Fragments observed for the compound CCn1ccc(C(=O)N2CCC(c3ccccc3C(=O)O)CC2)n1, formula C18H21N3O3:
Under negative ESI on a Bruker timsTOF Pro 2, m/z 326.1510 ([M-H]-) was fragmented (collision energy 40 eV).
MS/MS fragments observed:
67.0305; 8% [C3H3N2-] / 94.0307; 3% [C5H4NO-] / 95.0619; 100% [C5H7N2-] / 164.0835; 99% [C8H10N3O-] / 184.0754; 3% [C12H10NO-] / 186.0915; 18% [C12H12NO-]
